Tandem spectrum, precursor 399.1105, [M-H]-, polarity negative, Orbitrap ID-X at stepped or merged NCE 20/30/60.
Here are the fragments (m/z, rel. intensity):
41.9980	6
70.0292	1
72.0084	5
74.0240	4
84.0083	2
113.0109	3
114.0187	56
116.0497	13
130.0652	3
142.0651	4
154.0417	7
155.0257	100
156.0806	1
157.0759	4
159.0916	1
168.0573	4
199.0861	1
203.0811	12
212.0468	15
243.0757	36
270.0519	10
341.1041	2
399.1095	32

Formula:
C21H21ClN2O4
Structure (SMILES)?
Cc1cc(OCC(=O)NC(Cc2c[nH]c3ccccc23)C(=O)O)cc(C)c1Cl
